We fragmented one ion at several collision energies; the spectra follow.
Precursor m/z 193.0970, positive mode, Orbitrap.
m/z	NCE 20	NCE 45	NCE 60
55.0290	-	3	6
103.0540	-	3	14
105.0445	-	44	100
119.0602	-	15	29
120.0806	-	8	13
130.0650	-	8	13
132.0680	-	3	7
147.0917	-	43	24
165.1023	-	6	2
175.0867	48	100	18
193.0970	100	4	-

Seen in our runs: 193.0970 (C10H13N2O2+) tops the low-energy scan, 105.0445 (C6H5N2+) tops the high-energy scan.
- By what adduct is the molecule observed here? [M+H]+
- Determine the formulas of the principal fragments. 175.0867 C10H11N2O+, 147.0917 C9H11N2+, 130.0650 C9H8N+, 120.0806 C8H10N+, 119.0602 C7H7N2+, 105.0445 C6H5N2+
- Proposed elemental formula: C10H12N2O2
- Any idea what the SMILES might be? Nc1nc2c(cc1C(=O)O)CCCC2
